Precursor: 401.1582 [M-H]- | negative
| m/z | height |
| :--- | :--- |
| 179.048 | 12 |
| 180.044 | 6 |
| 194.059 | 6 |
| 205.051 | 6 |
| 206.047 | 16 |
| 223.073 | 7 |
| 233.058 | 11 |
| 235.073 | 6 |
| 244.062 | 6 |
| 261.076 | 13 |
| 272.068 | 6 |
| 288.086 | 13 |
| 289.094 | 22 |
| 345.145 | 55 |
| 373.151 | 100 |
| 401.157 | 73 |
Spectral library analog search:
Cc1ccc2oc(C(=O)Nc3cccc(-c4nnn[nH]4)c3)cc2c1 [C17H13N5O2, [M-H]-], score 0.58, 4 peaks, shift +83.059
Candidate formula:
C19H18N10O
What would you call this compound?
GCN2-IN-1
Identify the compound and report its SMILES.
c1nn(C2CCOCC2)cc1Nc1ncc2nnn(-c3ccc4cn[nH]c4c3)c2n1
Which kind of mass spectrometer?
Orbitrap ID-X
Which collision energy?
merged NCE 20/30/60
